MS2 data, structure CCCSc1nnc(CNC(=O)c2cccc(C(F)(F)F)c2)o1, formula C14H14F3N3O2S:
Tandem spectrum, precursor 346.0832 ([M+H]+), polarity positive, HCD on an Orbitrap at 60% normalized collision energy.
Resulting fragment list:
# TALL (above 30% of base peak)
173.0207 [C8H4F3O+]
# MEDIUM (5-30%)
145.0256 [C7H4F3+],163.0362
